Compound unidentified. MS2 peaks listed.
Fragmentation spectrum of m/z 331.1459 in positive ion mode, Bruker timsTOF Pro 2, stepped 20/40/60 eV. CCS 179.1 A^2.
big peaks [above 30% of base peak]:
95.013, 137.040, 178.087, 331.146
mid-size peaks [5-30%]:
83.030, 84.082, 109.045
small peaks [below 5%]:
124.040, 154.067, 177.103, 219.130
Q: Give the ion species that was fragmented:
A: [M+H]+
Q: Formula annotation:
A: C18H19FN2O3
Q: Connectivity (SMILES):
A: Cc1ccc(F)c(C(=O)NC2CCN(C(=O)c3ccoc3)CC2)c1
